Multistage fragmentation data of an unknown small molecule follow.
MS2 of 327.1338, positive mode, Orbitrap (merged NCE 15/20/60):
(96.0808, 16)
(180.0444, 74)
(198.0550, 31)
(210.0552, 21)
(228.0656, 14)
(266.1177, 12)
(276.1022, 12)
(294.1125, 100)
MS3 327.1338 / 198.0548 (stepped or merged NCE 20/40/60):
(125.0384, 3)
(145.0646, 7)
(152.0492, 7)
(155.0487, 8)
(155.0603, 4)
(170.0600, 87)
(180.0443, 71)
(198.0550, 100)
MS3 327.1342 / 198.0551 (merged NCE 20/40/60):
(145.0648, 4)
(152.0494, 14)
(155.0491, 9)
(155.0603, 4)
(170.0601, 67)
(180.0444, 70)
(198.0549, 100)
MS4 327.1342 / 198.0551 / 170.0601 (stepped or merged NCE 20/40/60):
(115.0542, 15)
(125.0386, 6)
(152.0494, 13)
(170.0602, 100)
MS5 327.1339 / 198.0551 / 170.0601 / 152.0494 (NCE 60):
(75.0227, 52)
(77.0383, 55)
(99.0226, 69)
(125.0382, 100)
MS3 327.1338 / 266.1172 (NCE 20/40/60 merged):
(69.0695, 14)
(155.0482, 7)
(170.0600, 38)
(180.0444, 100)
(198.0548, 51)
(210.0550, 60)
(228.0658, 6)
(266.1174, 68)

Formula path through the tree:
C18H19N2O4+, minus C6H11NO2 gives C12H8NO2+, minus CO gives C11H8NO+, minus H2O gives C11H6N+
C18H19N2O4+, minus CH3NO2 gives C17H16NO2+
What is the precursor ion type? [M+H]+. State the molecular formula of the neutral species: C18H18N2O4. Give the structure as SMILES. O=C(CCCCCN1C(=O)c2cccc3cccc(c23)C1=O)NO. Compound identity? scriptaid.
